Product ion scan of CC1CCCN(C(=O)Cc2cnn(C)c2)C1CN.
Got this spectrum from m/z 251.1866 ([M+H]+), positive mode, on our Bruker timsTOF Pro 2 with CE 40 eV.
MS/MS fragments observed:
67.055:87[C5H7+] 68.050:31[C4H6N+] 83.086:65[C6H11+] 84.081:34[C5H10N+] 93.070:26[C7H9+] 95.061:999[C5H7N2+] 95.086:176[C7H11+] 112.113:490[C7H14N+] 123.056:248[C6H7N2O+] 140.083:44[C6H10N3O+] 234.161:223[C13H20N3O+]
